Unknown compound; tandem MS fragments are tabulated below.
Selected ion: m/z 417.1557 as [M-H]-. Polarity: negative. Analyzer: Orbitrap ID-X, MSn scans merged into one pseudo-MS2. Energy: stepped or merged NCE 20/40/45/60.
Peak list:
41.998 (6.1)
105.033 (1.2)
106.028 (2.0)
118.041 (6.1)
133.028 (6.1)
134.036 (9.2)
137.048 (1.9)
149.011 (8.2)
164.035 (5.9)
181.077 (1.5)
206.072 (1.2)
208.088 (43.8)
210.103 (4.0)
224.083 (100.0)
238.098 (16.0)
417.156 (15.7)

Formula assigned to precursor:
C23H21N4O4-
Which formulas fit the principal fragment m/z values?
238.098 C14H12N3O-, 224.083 C13H10N3O-, 208.088 C13H10N3-, 164.035 C8H6NO3-, 134.036 C6H4N3O-, 133.028 C6H3N3O-, 118.041 C6H4N3-, 41.998 CNO-
How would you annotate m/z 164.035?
C8H6NO3-
Any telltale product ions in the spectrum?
41.998 = cyanate
What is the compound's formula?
C23H22N4O4
Determine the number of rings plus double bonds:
15
Any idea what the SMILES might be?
c1(OC)ccc(OC)cc1NC(=O)Cn1c(=O)n(-c2ccc(C)cc2)c2ncccc21
Name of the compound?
N-(2,5-DIMETHOXYPHENYL)-2-[3-(4-METHYLPHENYL)-2-OXO-1H,2H,3H-IMIDAZO[4,5-B]PYRIDIN-1-YL]ACETAMIDE
